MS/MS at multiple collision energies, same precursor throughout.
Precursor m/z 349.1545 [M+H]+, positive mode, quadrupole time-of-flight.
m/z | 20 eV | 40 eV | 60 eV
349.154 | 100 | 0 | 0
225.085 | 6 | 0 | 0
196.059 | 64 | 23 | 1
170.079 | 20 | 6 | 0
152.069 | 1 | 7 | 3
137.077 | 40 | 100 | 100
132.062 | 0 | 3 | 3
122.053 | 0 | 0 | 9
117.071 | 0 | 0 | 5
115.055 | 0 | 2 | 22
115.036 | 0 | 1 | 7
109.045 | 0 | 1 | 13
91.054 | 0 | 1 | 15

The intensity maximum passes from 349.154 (C16H21F4N2O2+) at low energy to 137.077 (C9H10F+) at high energy.
Question: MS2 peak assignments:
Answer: 196.059 C7H9F3NO2+, 170.079 C6H11F3NO+, 137.077 C9H10F+, 115.055 C9H7+, 109.045 C7H6F+, 91.054 C7H7+
Question: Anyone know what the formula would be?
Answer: C16H20F4N2O2
Question: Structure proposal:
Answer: Cc1cc(CNC(=O)N2CCC(O)(C(F)(F)F)CC2)cc(C)c1F
